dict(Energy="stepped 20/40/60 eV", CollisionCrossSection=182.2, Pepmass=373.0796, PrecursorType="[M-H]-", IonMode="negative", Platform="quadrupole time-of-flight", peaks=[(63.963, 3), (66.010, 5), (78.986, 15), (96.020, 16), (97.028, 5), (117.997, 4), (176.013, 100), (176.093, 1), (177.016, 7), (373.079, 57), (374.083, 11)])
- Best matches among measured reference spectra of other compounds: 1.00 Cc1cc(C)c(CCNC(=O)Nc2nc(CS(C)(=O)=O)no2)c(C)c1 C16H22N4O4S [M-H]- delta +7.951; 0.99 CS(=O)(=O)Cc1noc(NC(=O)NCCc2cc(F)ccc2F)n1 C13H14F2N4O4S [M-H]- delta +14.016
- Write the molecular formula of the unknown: C14H16F2N4O4S
- SMILES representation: CC(CNC(=O)Nc1nc(CS(C)(=O)=O)no1)c1ccc(F)cc1F
